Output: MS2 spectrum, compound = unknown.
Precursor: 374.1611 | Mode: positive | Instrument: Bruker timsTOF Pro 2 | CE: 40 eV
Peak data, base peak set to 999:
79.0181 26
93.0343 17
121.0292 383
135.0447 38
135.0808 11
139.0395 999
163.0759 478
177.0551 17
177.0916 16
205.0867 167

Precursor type [M+H]+; M(neutral) = 374.1611 - 1.0073 = 373.1538 Da.
Of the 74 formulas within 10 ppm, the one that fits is C20H23NO6 (+3.4 ppm, RDBE 10).
Fragment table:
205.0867 C12H13O3+, loss of C8H11NO3
163.0759 C10H11O2+, loss of C10H13NO4
139.0395 C7H7O3+, loss of C13H17NO3
135.0447 C8H7O2+, loss of C12H17NO4
121.0292 C7H5O2+, loss of C13H19NO4
Portions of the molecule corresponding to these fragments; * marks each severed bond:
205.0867 *C(=O)CCc1ccc2c(c1)OCCCO2
163.0759 *Cc1ccc2c(c1)OCCCO2
139.0395 *Cc1cc(C(=O)O)c(C)o1
121.0292 *Cc1cc(C(*)=O)c(C)o1
We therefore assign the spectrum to Cc1oc(CN(C)C(=O)CCc2ccc3c(c2)OCCCO3)cc1C(=O)O, a compound of formula C20H23NO6.
